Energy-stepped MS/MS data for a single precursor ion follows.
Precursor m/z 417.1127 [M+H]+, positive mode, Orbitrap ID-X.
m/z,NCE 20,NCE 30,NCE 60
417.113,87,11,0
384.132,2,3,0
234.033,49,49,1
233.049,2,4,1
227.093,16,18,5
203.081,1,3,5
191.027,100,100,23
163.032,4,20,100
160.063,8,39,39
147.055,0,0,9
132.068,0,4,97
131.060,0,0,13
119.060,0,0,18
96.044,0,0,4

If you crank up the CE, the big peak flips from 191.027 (C9H7N2OS+) to 163.032 (C8H7N2S+).
fragments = 227.093 C12H11N4O+; 191.027 C9H7N2OS+; 163.032 C8H7N2S+; 160.063 C9H8N2O+; 132.068 C8H8N2+; 131.060 C8H7N2+; 119.060 C7H7N2+
formula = C21H16N6O2S
smiles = Cc1ccc(-c2cc3c(=O)[nH]nc(SCc4cc(=O)n5ccccc5n4)n3n2)cc1
